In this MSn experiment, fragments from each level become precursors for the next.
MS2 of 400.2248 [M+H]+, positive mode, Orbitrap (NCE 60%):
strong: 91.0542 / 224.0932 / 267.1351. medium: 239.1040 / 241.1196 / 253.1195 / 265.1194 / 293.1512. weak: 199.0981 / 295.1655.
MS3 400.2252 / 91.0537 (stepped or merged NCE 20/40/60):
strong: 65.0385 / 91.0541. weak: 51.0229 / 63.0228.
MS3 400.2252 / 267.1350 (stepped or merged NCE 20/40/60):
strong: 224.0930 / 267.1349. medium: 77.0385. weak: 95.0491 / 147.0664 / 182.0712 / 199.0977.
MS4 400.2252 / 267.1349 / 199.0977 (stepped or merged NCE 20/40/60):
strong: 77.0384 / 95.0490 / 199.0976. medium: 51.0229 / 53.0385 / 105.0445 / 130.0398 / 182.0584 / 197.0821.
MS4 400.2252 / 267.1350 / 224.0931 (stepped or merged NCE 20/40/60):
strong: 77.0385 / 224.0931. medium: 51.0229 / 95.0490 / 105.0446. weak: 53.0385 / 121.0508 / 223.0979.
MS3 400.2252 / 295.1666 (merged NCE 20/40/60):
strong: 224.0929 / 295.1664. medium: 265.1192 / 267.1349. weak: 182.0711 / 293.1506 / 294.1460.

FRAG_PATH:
C23H26N7+, minus C16H19N7 gives C7H7+
C23H26N7+, minus C9H11N gives C14H15N6+, minus C2H5N gives C12H10N5+
C23H26N7+, minus C7H7N gives C16H19N6+
Question: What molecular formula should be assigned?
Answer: C23H25N7
Question: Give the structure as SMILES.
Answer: Cn1ncc2c(Nc3ccccc3)nc(N3CCN(Cc4ccccc4)CC3)nc21
